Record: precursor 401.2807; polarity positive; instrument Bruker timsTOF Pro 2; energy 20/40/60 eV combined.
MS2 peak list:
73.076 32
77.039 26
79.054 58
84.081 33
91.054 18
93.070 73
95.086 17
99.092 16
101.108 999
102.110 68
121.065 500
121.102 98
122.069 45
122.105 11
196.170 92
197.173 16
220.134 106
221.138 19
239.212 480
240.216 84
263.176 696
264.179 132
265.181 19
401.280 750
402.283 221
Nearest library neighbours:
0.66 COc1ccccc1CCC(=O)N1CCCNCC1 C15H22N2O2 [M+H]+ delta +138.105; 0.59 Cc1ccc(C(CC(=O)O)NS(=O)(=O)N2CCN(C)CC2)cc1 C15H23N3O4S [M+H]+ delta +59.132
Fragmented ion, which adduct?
[M+H]+
Formula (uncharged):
C24H36N2O3
Structurally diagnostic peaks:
121.065 = methoxybenzyl; 77.039 = phenyl
SMILES:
COc1ccc(CCC(=O)N2CCCN(C(=O)CCC3CCCCC3)CC2)cc1
